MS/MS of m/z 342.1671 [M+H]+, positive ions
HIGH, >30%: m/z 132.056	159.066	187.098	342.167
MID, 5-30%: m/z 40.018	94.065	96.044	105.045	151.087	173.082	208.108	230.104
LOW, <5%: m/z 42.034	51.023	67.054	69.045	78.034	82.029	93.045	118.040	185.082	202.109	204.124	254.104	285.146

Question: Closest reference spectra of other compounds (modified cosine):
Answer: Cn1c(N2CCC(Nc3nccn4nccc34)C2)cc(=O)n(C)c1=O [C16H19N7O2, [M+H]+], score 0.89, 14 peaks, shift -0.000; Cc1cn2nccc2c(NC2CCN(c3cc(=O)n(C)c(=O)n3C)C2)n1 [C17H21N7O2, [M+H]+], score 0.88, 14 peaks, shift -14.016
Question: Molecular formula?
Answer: C16H19N7O2
Question: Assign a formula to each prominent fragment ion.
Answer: 187.098 C10H11N4+, 159.066 C8H7N4+, 132.056 C7H6N3+
Question: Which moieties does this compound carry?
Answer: pyrrolidine, pyrimidine
Question: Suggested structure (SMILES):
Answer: c1c(N2CCC(Nc3ncnn4cccc34)C2)n(C)c(=O)n(C)c1=O
Question: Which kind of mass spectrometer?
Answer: Orbitrap ID-X, MSn scans merged into one pseudo-MS2
Question: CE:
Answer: merged NCE 20/40/45/60
